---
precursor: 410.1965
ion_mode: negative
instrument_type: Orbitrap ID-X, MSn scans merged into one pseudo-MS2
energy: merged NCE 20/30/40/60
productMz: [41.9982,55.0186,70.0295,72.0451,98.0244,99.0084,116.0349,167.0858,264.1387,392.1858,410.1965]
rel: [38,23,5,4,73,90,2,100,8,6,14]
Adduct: [M-H]-
Fragments: 167.0858 C13H11-; 99.0084 C4H3O3-; 98.0244 C4H4NO2-; 55.0186 C3H3O-; 41.9982 CNO-
Formula: C24H29NO5
Rdbe: 11
Groups: carboxylic acid; ester; amide; benzene ring
Smiles: CCOC(=O)C(C)CC(Cc1ccc(-c2ccccc2)cc1)NC(=O)CCC(=O)O
Name: Sacubitril
